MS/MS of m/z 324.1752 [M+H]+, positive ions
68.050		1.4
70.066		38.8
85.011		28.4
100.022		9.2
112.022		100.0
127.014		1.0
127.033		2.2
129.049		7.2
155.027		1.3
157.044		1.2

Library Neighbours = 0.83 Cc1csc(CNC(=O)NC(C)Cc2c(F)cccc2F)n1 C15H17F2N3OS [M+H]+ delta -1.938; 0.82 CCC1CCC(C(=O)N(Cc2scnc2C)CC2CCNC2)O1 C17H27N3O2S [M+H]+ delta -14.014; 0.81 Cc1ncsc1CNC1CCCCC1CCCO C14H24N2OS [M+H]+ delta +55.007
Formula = C16H25N3O2S
Smiles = Cc1ncsc1CNC(=O)C1CCCN1C(=O)CC(C)(C)C
Instrument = Bruker timsTOF Pro 2
Collision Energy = 60 eV
Ccs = 175.2
